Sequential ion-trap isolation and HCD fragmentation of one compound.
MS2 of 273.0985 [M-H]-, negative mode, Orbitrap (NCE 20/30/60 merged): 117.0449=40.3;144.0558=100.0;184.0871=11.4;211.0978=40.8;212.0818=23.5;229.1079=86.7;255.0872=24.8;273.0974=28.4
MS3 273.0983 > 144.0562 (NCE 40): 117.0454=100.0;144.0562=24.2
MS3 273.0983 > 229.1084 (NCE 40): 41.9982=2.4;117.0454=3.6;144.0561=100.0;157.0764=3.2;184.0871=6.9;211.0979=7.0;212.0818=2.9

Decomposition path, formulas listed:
C13H13N4O3- -(C5H7NO3)-> C8H6N3-
C13H13N4O3- -(CO2)-> C12H13N4O-
1. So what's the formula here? C13H14N4O3
2. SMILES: NC(=O)CCC(Nc1ncnc2ccccc12)C(=O)O
